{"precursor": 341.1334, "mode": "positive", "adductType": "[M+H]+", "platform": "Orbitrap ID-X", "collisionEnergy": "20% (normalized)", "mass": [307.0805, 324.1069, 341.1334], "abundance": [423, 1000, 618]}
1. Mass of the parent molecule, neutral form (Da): 340.1259
2. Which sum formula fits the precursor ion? C14H16F3N6O+
3. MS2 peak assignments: 324.1069 C14H13F3N5O+; 307.0805 C14H10F3N4O+
4. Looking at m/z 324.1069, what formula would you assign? C14H13F3N5O+
5. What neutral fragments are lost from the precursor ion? H3N (ammonia) to 324.1069
6. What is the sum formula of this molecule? C14H15F3N6O
7. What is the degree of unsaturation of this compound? 9
8. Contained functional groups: amide, primary amine, aniline nitrogen, benzene ring, pyrimidine, trifluoromethyl
9. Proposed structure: NCCNc1ncc(C(N)=O)c(Nc2cccc(C(F)(F)F)c2)n1
10. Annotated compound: Syk Inhibitor II
